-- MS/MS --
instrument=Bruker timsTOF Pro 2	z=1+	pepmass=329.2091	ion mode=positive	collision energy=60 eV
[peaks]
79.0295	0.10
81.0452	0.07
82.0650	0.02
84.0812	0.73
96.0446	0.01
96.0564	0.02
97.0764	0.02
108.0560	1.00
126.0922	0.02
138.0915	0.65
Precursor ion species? [M+H]+
Give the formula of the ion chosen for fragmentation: C17H25N6O+
What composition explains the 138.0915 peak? C8H12NO+
Loss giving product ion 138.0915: C9H13N5
Molecular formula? C17H24N6O
Substructure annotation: amide; aniline nitrogen; pyrrolidine; pyrazole; pyrimidine
What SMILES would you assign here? Cc1cc(C)n(CC2CCCN2C(=O)CCNc2ncccn2)n1
Annotated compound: 1-{2-[(3,5-dimethyl-1H-pyrazol-1-yl)methyl]pyrrolidin-1-yl}-3-[(pyrimidin-2-yl)amino]propan-1-one
